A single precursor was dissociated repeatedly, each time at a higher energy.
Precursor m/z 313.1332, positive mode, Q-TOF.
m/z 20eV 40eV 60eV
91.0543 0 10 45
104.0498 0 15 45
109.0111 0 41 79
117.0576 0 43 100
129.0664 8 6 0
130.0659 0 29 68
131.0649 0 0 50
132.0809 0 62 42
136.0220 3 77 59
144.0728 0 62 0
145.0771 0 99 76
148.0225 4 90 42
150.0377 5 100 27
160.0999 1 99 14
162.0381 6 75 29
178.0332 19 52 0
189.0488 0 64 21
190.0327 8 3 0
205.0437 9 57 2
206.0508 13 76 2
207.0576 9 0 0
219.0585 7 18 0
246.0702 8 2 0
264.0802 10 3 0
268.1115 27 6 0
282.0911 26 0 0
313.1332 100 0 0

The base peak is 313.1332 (C13H21N4O3S+) when the collision energy is low and 117.0576 (C8H7N+) when it is high.
ADDUCT	[M+H]+
FRAGMENTS	282.0911 C12H16N3O3S+; 268.1115 C12H18N3O2S+; 264.0802 C12H14N3O2S+; 219.0585 C11H11N2OS+; 206.0508 C10H10N2OS+; 205.0437 C10H9N2OS+; 189.0488 C10H9N2S+; 178.0332 C9H8NOS+
FORMULA	C13H20N4O3S
SMILES	CNS(=O)(=O)c1ccccc1N1CCN(CC(N)=O)CC1
